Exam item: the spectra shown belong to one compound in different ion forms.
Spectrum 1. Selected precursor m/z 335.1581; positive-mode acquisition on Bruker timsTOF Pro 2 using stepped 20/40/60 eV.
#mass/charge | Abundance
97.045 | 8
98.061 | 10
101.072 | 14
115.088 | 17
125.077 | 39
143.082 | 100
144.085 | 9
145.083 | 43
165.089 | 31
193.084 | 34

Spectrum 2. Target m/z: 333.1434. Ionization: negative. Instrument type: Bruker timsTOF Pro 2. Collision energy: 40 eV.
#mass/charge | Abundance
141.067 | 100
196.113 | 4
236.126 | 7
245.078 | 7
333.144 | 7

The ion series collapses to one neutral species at 334.1508 from 335.1581 as [M+H]+; 334.1507 from 333.1434 as [M-H]-.
Empirical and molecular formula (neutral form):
C15H21F3N2O3
Main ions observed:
from the [M+H]+ precursor, 193.084 C9H12F3O+, 165.089 C8H12F3+, 145.083 C8H11F2+, 143.082 C6H11N2O2+, 115.088 C5H11N2O+
Proposed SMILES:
CCN(C(=O)CC1CCC(C(F)(F)F)CC1)C1CC(=O)NC1=O
What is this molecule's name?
N-(2,5-dioxopyrrolidin-3-yl)-N-ethyl-2-[4-(trifluoromethyl)cyclohexyl]acetamide
